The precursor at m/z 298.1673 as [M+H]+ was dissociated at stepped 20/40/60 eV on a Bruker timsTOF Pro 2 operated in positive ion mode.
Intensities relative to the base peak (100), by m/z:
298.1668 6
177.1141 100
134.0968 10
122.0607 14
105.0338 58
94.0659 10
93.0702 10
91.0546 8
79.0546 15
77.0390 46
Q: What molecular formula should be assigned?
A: C16H19N5O
Q: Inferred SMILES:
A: C=CCn1nnc(C2(NC(=O)c3ccccc3)CCCC2)n1
